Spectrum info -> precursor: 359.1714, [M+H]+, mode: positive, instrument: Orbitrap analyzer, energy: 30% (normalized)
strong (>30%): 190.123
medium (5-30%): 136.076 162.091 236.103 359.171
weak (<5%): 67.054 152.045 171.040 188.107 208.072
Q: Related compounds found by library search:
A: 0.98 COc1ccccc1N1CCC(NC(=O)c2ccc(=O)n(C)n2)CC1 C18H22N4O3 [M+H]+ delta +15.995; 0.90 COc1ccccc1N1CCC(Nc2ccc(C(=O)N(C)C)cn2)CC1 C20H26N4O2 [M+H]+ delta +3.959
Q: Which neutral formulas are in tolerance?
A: C18H22N4O4 (+0.1 ppm), C19H23FN4S (+3.8 ppm), C11H19FN10O3 (+4.4 ppm); 35 CHNOPSFCl formulas within 5 ppm
Q: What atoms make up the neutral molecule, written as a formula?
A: C18H22N4O4
Q: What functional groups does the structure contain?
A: amide, methoxy, aniline nitrogen, benzene ring, piperidine, pyrimidine
Q: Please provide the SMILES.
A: COc1ccccc1N1CCC(NC(=O)c2cn(C)c(=O)[nH]c2=O)CC1
